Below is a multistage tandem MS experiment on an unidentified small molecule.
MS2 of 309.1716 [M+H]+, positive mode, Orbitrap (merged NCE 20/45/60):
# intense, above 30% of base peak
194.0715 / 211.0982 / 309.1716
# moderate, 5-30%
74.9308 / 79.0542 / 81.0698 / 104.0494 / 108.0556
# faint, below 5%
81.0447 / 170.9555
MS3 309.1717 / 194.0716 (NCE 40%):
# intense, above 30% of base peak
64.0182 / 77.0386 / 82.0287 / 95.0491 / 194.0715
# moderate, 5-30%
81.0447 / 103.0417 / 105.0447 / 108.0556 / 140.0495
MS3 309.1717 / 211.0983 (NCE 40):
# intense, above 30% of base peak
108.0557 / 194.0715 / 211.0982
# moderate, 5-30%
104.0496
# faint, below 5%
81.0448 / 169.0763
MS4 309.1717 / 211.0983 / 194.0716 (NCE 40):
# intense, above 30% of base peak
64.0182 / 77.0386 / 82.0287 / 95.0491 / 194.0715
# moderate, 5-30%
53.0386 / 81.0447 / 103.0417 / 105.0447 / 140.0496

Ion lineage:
C18H21N4O+, minus C6H13NO gives C12H8N3+
C18H21N4O+, minus C6H10O gives C12H11N4+, minus H3N gives C12H8N3+
Formula: C18H20N4O
Class: Pyrrolo2,3-dpyrimidines
Name: Derenofylline
Smiles: OC1CCC(Nc2nc(-c3ccccc3)nc3[nH]ccc23)CC1
